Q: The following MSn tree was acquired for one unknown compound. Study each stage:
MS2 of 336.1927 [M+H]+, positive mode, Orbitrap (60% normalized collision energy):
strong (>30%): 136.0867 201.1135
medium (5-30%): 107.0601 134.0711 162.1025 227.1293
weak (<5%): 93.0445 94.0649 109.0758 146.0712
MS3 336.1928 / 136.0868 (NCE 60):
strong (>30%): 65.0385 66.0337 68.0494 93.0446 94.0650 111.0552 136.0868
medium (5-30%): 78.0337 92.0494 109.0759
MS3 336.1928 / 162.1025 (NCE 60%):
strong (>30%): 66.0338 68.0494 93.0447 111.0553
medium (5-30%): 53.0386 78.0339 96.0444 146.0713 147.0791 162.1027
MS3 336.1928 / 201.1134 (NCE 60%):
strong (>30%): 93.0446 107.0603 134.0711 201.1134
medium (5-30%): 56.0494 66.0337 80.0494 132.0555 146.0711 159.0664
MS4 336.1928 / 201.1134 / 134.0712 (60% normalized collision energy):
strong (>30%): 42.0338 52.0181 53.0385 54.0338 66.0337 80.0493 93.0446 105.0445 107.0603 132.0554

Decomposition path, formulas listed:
C18H22N7+, minus C11H12N4 gives C7H10N3+
C18H22N7+, minus C9H10N4 gives C9H12N3+
C18H22N7+, minus C7H9N3 gives C11H13N4+, minus C4H5N gives C7H8N3+
Q: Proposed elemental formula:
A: C18H21N7
Q: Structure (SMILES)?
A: C1CN(c2nccc(C)n2)CCN1c1nccn2nc(C3CC3)cc12
Q: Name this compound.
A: 2-(4-{2-cyclopropylpyrazolo[1,5-a]pyrazin-4-yl}piperazin-1-yl)-4-methylpyrimidine
